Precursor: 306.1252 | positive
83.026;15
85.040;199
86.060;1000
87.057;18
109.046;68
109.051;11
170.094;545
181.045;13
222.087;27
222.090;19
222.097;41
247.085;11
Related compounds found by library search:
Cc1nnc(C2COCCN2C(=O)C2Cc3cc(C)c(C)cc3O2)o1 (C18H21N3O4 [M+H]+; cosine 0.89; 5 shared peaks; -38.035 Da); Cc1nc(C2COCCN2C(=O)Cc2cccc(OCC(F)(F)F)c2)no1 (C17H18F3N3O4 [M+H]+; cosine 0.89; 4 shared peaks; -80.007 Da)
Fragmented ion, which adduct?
[M+H]+
Neutral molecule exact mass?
305.1176
What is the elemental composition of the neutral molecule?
C15H16FN3O3
Predicted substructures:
amide; benzene ring; morpholine; aryl fluoride
Assigned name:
2-(4-fluorophenyl)-1-[3-(5-methyl-1,3,4-oxadiazol-2-yl)morpholin-4-yl]ethan-1-one
Structure, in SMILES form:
Cc1nnc(C2COCCN2C(=O)Cc2ccc(F)cc2)o1
Instrument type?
Bruker timsTOF Pro 2
CE:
20 eV
Collision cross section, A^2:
166.1
